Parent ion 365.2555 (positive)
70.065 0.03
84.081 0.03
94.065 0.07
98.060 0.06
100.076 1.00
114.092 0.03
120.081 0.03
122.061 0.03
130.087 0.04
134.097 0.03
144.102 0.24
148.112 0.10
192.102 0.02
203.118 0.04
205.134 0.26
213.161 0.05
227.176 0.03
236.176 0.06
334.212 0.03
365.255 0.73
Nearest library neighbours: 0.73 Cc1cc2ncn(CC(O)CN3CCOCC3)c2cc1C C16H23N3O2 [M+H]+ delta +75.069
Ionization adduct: [M+H]+
Neutral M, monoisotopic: 364.2474
Anyone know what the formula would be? C19H32N4O3
Key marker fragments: 100.076 = methylene-morpholinium
Does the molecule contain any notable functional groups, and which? amide, alcohol, tertiary amine, piperidine, morpholine
Suggested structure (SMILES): N(C)C(=O)c1ccc(C2CCCCN2CC(O)CN2CCOCC2)n1C
Substance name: 5-{1-[2-hydroxy-3-(morpholin-4-yl)propyl]piperidin-2-yl}-N,1-dimethyl-1H-pyrrole-2-carboxamide
Which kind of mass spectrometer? Bruker timsTOF Pro 2
Which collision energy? stepped 20/40/60 eV
CCS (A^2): 182.9
